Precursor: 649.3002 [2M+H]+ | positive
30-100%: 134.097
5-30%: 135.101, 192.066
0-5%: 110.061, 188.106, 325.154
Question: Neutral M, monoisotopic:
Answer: 324.1474
Question: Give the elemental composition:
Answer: C19H20N2O3
Question: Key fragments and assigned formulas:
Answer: 192.066 C10H10NO3+, 188.106 C12H14NO+, 134.097 C9H12N+
Question: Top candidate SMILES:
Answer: CCc1ccc(N2CC(C(=O)Nc3ccc(O)cc3)CC2=O)cc1
Question: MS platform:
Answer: Bruker timsTOF Pro 2
Question: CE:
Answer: 60 eV
Question: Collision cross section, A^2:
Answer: 255.8
